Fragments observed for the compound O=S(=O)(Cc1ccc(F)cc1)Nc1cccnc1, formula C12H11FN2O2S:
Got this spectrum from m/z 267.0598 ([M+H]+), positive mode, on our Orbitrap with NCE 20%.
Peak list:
94.0526 (2, C5H6N2+), 109.0448 (14, C7H6F+), 183.0919 (8), 203.0981 (100), 267.0602 (13, C12H12FN2O2S+)
